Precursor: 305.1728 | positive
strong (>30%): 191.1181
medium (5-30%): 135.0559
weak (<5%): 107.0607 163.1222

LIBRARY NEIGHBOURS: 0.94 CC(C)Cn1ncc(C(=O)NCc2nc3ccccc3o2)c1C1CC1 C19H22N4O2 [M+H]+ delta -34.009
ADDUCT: [M+H]+
CANDIDATE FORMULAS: C9H23F3N6S (-0.6 ppm), C14H20N6O2 (+2.5 ppm), C14H28N2OS2 (+4.0 ppm), C19H22F2O (+5.4 ppm), C22H21F (+9.2 ppm); 23 CHNOPSFCl formulas within 10 ppm
FORMULA: C14H20N6O2
GROUPS: amide; methoxy; pyrazole
SMILES: CCC(C)n1ncc(C(=O)Nc2n[nH]c(OC)n2)c1C1CC1
INSTRUMENT: Bruker timsTOF Pro 2
COLLISION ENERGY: 20 eV
CCS: 265.4
